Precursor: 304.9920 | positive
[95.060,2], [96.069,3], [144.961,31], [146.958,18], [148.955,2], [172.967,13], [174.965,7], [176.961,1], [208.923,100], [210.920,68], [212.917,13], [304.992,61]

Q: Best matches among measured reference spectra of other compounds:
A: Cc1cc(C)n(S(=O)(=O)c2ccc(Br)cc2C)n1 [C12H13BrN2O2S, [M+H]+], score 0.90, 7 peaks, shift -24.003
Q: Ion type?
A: [M+H]+
Q: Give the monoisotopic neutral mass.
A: 303.9840
Q: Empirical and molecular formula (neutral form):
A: C11H10Cl2N2O2S
Q: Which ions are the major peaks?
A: 208.923 C6H3Cl2O2S+, 144.961 C6H3Cl2+
Q: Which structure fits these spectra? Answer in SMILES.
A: c1cc(S(=O)(=O)n2nc(C)cc2C)cc(Cl)c1Cl
Q: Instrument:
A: Bruker timsTOF Pro 2
Q: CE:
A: 20 eV
Q: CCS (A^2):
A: 160.5
